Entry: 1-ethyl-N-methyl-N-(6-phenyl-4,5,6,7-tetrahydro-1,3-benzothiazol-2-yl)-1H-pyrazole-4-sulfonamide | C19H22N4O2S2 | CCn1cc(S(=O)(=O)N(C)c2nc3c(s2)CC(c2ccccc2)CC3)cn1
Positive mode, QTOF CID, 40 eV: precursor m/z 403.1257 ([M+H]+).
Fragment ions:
m/z	rel. int.	Ion
81.0586	0.03
107.0612	0.03
113.0304	0.03	C5H7NS+
139.0333	0.09	C6H7N2S+
140.0411	1.00	C6H8N2S+
244.1038	0.47	C14H16N2S+
Collision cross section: 198.4
